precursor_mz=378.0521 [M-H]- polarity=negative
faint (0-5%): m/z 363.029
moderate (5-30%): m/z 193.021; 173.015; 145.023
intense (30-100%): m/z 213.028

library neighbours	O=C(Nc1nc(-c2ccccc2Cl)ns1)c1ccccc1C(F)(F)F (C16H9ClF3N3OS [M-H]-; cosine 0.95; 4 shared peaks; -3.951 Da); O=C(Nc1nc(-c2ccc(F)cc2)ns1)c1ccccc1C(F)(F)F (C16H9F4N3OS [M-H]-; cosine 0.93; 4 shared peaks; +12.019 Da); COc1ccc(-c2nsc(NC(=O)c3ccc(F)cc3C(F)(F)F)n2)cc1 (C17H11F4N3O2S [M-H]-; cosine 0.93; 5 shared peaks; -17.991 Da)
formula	C17H12F3N3O2S
neutral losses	CH3 (a methyl radical) to 363.029
groups	amide; methoxy; benzene ring; trifluoromethyl
name	N-[3-(4-methoxyphenyl)-1,2,4-thiadiazol-5-yl]-2-(trifluoromethyl)benzamide
smiles	COc1ccc(-c2nsc(NC(=O)c3ccccc3C(F)(F)F)n2)cc1
instrument	Bruker timsTOF Pro 2
collision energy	40 eV
ccs	186.8
